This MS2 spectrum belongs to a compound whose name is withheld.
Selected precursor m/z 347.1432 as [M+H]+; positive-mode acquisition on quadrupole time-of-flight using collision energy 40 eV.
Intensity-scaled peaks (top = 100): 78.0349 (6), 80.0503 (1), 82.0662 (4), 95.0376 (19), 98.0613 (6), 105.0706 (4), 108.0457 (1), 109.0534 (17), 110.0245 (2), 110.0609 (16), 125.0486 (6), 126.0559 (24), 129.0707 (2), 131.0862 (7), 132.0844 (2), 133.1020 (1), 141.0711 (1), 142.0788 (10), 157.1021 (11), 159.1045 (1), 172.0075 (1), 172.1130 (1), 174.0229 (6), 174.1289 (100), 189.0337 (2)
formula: C18H22N2O3S
groups: methoxy; sulfonamide; benzene ring; pyridine; pyrrolidine
smiles: COc1ccc(S(=O)(=O)N2CC(c3ccc(C)cc3)CC2C)cn1
